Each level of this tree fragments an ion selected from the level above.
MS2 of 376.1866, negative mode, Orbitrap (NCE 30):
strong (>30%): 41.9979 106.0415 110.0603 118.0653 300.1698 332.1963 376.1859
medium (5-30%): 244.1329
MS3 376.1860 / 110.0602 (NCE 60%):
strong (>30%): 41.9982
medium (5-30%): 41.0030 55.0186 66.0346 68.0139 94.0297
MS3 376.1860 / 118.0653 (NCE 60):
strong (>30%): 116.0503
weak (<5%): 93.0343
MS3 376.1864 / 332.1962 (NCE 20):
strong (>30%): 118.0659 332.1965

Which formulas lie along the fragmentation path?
C19H26N3O5-, minus C13H18N2O4 gives C6H8NO-
C19H26N3O5-, minus C11H18N2O5 gives C8H8N-
C19H26N3O5-, minus CO2 gives C18H26N3O3-
ADDUCT	[M-H]-
FORMULA	C19H27N3O5
SMILES	CN(C)C(=O)N1CCC(C(=O)NCCc2ccc(C(=O)O)cc2OC)CC1
